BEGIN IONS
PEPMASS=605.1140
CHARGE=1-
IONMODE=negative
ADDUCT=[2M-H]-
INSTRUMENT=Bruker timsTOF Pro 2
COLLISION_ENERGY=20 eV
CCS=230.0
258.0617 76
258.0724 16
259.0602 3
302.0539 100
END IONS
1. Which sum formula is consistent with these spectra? C12H17NO4S2
